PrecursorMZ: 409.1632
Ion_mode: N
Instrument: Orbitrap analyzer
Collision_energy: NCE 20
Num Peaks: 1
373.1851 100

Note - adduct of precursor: [M+Cl]-. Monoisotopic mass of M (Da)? 374.1940. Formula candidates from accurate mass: C20H27FN4S (-0.7 ppm), C15H30F3N2O3P (-2.2 ppm), C22H28ClFN2 (+3.5 ppm); 32 CHNOPSFCl formulas within 5 ppm. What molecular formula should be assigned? C20H27FN4S. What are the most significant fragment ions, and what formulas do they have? 373.1851 C20H26FN4S-. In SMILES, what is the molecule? CCN(CC)CCCC(C)Nc1c(C#N)c(SC)nc2ccc(F)cc12.
